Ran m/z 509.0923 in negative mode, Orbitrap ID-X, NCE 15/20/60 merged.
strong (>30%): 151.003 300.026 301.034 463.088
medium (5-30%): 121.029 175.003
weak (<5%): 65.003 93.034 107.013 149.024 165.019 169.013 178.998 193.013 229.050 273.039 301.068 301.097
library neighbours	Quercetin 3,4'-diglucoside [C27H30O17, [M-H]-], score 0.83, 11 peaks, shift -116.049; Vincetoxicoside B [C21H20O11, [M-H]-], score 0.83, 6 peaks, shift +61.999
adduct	[M+HCOO]-
neutral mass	464.0955
formula	C21H20O12
fragments	463.088 C21H19O12-, 301.034 C15H9O7-, 151.003 C7H3O4-
neutral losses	CH2O2 (formic acid from the adduct) to 463.088
class	Phenylpropanoids and polyketides / Flavonoids
np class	Shikimates and Phenylpropanoids / Flavonoids / Flavonols
smiles	O=c1c(O)c(-c2ccc(O)c(O)c2)oc2cc(OC3OC(CO)C(O)C(O)C3O)cc(O)c12
name	Quercimeritrin
